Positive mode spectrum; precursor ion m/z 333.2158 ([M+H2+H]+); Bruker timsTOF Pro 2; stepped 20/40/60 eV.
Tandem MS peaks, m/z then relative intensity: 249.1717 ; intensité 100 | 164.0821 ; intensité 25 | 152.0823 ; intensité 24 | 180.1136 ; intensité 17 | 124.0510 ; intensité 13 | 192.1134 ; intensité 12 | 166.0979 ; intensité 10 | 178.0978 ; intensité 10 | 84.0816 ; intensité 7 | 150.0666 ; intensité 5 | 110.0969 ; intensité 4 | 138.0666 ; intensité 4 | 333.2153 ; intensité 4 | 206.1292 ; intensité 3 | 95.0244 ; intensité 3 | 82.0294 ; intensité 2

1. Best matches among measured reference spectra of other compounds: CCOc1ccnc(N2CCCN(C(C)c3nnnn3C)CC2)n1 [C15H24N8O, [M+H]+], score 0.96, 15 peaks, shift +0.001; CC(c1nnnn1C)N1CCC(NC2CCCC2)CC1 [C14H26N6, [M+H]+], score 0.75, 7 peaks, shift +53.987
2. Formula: C19H26N2O3
3. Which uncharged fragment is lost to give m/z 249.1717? C4H6NO
4. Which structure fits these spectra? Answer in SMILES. Cc1ccc(CNC(=O)C2(C#N)CCOCC2)c(OC(C)(C)C)c1
